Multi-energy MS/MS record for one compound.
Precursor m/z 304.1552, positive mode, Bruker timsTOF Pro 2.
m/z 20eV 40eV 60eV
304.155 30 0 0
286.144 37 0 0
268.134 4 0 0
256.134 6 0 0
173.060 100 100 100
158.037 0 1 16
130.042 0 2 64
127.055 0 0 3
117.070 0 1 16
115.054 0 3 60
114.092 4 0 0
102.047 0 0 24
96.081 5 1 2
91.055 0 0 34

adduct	[M+H]+
fragments	286.144 C17H20NO3+, 173.060 C11H9O2+, 158.037 C10H6O2+, 130.042 C9H6O+, 117.070 C9H9+, 115.054 C9H7+, 102.047 C8H6+, 91.055 C7H7+
formula	C17H21NO4
smiles	CCc1ccc2occ(C(=O)N3CCCC(O)(CO)C3)c2c1
